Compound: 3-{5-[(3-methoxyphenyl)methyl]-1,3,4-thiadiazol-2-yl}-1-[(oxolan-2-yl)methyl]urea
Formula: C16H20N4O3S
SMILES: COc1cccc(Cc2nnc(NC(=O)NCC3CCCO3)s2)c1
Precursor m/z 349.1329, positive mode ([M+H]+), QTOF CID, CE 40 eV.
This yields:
**Major, >30%** 114.013 [C3H4N3S+],121.066 [C8H9O+],222.070 [C10H12N3OS+],248.049 [C11H10N3O2S+]
**Moderate, 5-30%** 75.002,85.065 [C5H9O+],102.092 [C5H12NO+],139.992 [C4H2N3OS+]
CCS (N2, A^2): 185.5
